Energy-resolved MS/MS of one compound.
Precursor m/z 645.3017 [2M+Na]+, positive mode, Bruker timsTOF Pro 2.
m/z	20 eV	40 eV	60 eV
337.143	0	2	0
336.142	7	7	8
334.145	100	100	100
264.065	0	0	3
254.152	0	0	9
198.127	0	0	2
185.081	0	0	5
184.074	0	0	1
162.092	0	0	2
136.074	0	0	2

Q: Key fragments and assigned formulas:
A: 334.145 C16H25NNaO3S+
Q: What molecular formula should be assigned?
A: C16H25NO3S
Q: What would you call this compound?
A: 2-methanesulfonyl-N-(3-methylphenyl)-N-(pentan-3-yl)propanamide
Q: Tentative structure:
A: CCC(CC)N(C(=O)C(C)S(C)(=O)=O)c1cccc(C)c1
